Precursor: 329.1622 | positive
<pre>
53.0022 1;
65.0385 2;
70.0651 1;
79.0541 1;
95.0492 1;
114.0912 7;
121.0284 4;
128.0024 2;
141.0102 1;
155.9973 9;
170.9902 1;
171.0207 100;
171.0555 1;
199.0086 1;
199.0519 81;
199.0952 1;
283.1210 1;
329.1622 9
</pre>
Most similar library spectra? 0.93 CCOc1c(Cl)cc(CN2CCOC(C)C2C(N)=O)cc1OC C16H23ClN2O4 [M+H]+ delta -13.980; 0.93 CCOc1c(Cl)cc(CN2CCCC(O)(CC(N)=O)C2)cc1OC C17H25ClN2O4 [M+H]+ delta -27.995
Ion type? [M+H]+
Which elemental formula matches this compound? C16H25ClN2O3
Annotate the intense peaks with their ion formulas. 199.0519 C10H12ClO2+, 171.0207 C8H8ClO2+, 155.9973 C7H5ClO2+
In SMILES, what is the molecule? CCOc1c(Cl)cc(CNCCN2CCOCC2)cc1OC
Name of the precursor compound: N-(3-chloro-4-ethoxy-5-methoxybenzyl)-2-(morpholin-4-yl)ethanamine
Instrument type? Orbitrap ID-X
Which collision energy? stepped or merged NCE 20/30/60
